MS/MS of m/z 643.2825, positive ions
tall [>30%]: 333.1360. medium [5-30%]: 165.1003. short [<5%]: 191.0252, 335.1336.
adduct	[2M+Na]+
formula	C14H22N4O2S
precursor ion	C28H44N8NaO4S2+
fragments	191.0252 C7H8N2NaOS+; 165.1003 C7H14N2NaO+
rdbe	6
smiles	CCc1cnc(CNC(=O)N2CC3OCCN(C)C3C2)s1
instrument	Bruker timsTOF Pro 2
collision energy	20/40/60 eV combined
ccs	252.0
